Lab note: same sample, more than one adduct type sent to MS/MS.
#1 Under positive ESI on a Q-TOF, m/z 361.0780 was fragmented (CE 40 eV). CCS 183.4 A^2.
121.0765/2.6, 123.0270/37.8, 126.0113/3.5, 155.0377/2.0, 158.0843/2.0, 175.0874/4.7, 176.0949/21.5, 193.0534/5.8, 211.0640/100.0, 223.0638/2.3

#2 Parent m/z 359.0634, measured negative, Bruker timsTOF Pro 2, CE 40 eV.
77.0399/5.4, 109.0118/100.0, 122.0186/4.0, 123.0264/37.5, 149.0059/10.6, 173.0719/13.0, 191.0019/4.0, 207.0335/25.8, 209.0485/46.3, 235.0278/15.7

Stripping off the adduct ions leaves 360.0707 from 361.0780 as [M+H]+; 360.0707 from 359.0634 as [M-H]-.
{"formula": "C18H17ClN2O2S", "fragments": "from the [M-H]- precursor, 235.0278 C11H8ClN2O2-, 209.0485 C10H10ClN2O-, 207.0335 C10H8ClN2O-, 123.0264 C7H7S-, 109.0118 C6H5S-", "smiles": "O=C(CSc1ccccc1)Nc1cc(N2CCCC2=O)ccc1Cl"}
